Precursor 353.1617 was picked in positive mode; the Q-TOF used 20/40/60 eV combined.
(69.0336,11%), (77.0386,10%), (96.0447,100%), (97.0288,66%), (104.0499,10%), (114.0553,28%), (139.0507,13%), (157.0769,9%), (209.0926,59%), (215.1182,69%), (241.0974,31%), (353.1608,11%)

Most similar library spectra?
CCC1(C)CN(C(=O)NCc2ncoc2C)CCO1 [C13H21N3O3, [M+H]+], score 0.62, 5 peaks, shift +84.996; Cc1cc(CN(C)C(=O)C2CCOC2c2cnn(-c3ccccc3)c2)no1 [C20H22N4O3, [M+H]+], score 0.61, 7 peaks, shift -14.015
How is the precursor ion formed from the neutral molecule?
[M+H]+
Which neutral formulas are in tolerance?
C19H20N4O3 (+2.5 ppm), C16H24ClF3N2O (+4.3 ppm), C13H21N8O2P (+5.4 ppm), C24H20N2O (-8.9 ppm); 55 CHNOPSFCl formulas within 10 ppm
Determine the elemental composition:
C19H20N4O3
Are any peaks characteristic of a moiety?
77.0386 = phenyl
functional_groups:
amide, benzene ring, pyrazole
Deduced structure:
n1coc(C)c1CNC(=O)C1CCOC1c1cnn(-c2ccccc2)c1
